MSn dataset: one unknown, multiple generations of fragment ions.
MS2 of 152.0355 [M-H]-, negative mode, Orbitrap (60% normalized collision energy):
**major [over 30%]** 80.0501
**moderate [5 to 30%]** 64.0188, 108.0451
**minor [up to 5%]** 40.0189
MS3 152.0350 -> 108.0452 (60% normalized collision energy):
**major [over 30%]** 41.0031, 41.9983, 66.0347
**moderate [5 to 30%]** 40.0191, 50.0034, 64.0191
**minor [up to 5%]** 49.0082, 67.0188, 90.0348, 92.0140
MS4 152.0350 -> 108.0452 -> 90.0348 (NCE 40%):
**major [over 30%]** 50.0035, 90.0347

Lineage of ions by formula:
C7H6NO3- -(CO2)-> C6H6NO- -(H2O)-> C6H4N-
formula	C7H7NO3
class	Organoheterocyclic compounds > Pyridines and derivatives
smiles	Cc1cc(C(=O)O)cc(=O)[nH]1
